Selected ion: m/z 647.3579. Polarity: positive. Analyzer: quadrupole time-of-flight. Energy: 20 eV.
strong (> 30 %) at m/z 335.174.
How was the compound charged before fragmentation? [2M+Na]+
What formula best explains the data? C19H24N2O2
